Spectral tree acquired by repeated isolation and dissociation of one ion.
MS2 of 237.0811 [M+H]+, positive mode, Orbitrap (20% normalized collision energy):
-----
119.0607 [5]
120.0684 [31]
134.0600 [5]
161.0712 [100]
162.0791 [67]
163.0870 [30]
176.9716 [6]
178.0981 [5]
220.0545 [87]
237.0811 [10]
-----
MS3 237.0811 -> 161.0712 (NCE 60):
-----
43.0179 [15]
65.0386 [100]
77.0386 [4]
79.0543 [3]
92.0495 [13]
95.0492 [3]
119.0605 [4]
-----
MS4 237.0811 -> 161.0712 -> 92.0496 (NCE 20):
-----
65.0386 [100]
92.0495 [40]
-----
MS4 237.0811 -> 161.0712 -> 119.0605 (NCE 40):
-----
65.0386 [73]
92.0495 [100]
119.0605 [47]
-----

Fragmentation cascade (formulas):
C10H13N4OS+ -(CH4N2S)-> C9H9N2O+ -(C3H3NO)-> C6H6N+
C10H13N4OS+ -(CH4N2S)-> C9H9N2O+ -(C2H2O)-> C7H7N2+
Formula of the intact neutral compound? C10H12N4OS
Proposed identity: Thiacetazone
Structure, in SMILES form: C(=NNC(N)=S)c1ccc(NC(C)=O)cc1
